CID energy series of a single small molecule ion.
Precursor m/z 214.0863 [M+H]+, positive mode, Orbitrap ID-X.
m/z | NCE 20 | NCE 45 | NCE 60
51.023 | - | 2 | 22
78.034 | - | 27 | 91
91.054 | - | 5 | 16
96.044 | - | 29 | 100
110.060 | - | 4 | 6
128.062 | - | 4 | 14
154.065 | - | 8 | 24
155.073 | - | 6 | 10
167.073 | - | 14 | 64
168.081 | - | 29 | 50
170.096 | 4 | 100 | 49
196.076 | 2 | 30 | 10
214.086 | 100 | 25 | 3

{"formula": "C13H11NO2", "smiles": "c1(-c2ccccn2)cccc(C(=O)O)c1C"}
